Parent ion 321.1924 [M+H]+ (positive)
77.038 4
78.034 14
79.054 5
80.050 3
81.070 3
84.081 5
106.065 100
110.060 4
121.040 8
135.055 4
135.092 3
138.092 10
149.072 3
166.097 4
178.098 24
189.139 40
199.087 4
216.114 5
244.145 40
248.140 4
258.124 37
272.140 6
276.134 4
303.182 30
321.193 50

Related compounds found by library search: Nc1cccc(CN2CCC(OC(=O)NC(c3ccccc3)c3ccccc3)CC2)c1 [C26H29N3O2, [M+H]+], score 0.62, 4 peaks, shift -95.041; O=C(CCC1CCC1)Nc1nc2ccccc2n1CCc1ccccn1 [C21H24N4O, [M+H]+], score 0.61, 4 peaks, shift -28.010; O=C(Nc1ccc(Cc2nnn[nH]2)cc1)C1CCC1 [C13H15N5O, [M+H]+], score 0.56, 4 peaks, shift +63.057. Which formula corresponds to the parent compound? C16H24N4O3. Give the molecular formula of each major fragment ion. 303.182 C16H23N4O2+, 258.124 C14H16N3O2+, 244.145 C14H18N3O+, 178.098 C9H12N3O+, 138.092 C8H12NO+, 121.040 C6H5N2O+, 106.065 C7H8N+, 78.034 C5H4N+. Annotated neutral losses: H2O (water) to 303.182. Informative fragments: 84.081 = tetrahydropyridinium (piperidine type). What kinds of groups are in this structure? amide; alcohol; pyridine; piperidine. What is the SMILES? CCNC(=O)c1ccc(N2CCCC(O)(CC(=O)NC)C2)nc1. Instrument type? Bruker timsTOF Pro 2. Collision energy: stepped 20/40/60 eV. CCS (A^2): 179.3.
